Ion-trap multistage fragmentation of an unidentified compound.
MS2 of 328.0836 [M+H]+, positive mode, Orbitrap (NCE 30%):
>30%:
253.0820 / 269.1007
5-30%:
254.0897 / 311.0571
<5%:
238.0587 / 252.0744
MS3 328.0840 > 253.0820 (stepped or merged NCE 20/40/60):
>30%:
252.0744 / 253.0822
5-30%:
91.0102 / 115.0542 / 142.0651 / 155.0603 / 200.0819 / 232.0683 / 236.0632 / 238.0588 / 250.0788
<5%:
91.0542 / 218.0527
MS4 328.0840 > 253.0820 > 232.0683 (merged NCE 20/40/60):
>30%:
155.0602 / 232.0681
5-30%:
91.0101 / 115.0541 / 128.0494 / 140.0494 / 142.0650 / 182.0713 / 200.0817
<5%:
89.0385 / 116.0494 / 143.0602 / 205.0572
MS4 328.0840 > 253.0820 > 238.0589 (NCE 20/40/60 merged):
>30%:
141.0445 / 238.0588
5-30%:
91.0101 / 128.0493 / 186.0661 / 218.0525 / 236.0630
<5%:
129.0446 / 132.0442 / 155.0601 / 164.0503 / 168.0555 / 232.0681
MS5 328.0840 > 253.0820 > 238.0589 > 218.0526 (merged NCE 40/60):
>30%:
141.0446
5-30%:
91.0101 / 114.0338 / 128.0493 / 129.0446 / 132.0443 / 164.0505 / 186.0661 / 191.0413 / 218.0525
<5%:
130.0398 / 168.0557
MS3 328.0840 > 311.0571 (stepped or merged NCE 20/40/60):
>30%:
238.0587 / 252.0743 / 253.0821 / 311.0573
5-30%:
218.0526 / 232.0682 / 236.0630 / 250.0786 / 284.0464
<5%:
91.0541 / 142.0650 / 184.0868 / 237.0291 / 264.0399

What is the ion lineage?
C13H13F3N5S+ -(CH3N2S)-> C12H10F3N3+ -(FH2)-> C12H8F2N3+
C13H13F3N5S+ -(CH3N2S)-> C12H10F3N3+ -(CH3)-> C11H7F3N3+ -(FH)-> C11H6F2N3+
C13H13F3N5S+ -(H3N)-> C13H10F3N4S+
What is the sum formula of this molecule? C13H12F3N5S. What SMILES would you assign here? Cc1cccc(-c2cc(C(F)(F)F)nc(NNC(N)=S)n2)c1.
